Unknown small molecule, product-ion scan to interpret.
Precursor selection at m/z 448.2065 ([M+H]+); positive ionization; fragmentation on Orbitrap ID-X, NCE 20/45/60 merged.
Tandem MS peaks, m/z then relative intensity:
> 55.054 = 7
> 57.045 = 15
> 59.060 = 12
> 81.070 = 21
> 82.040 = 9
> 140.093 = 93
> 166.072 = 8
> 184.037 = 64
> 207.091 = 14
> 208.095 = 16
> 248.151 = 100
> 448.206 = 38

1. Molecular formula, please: C21H24F3N7O
2. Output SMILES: CNc1nc(C)nc(NC2CCCC(C(=O)NCc3ccc(C#N)cc3C(F)(F)F)C2)n1
